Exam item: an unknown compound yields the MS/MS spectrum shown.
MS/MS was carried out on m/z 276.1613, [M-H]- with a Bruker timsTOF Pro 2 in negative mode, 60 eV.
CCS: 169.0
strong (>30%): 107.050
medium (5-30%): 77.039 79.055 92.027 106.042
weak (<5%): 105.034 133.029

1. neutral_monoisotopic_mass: 277.1678
2. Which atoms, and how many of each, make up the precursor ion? C16H22NO3-
3. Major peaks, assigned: 107.050 C7H7O-; 106.042 C7H6O-; 92.027 C6H4O-; 79.055 C6H7-; 77.039 C6H5-
4. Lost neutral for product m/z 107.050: C9H15NO2
5. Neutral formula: C16H23NO3
6. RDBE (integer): 6
7. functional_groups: amide, phenol, alcohol, benzene ring
8. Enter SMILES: c1(CC(=O)NCC(C)(O)C2CCCC2)cccc(O)c1
